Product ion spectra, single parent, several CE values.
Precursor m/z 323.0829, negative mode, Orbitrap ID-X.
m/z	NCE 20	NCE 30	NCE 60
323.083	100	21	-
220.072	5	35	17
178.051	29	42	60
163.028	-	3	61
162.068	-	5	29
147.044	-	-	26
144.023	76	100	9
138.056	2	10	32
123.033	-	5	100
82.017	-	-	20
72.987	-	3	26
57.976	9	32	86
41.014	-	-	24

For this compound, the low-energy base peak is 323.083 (C13H15N4O4S-) and the high-energy base peak is 123.033 (C6H5NO2-).
Precursor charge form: [M-H]-. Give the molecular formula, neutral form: C13H16N4O4S. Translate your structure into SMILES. COCc1nnc(NC(=O)Cn2cc(OC)c(=O)cc2C)s1.
